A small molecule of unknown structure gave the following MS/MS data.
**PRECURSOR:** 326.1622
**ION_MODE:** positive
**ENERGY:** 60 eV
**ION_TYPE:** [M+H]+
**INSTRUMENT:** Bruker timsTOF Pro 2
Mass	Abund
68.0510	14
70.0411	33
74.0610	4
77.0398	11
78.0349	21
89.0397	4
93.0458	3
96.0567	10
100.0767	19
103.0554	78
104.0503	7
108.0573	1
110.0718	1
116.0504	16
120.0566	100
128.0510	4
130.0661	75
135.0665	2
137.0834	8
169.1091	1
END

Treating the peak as [M+H]+ leaves a neutral of 326.1622 - 1.0073 = 325.1549 Da.
Only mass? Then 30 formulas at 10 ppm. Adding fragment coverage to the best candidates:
C14H20FN5O3 -0.3 ppm, 84%
C15H24N3O3P -1.9 ppm, 86%
C17H19N5O2 +3.2 ppm, 84%
Fragment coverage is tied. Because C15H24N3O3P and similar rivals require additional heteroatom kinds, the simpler C17H19N5O2 is chosen (+3.2 ppm; RDBE 11).
Explaining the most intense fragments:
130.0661 C9H8N+, loss of C8H12N4O2
120.0566 C6H6N3+, loss of C11H14N2O2
116.0504 C8H6N+, loss of C9H14N4O2
103.0554 C8H7+, loss of C9H13N5O2
100.0767 C5H10NO+, loss of C12H10N4O
78.0349 C5H4N+, loss of C12H16N4O2
70.0411 C2H4N3+, loss of C15H16N2O2
Fragment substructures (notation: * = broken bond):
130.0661 *CCc1ccc(C#N)cc1
116.0504 *Cc1ccc(C#N)cc1
103.0554 *CCc1ccc(*)cc1
100.0767 *C1CC(OC)CN1*
The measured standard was 4-{3-[(2S,4R)-4-methoxy-2-(1H-1,2,4-triazol-5-yl)pyrrolidin-1-yl]-3-oxopropyl}benzonitrile (C17H19N5O2), SMILES COC1CC(c2ncn[nH]2)N(C(=O)CCc2ccc(C#N)cc2)C1.
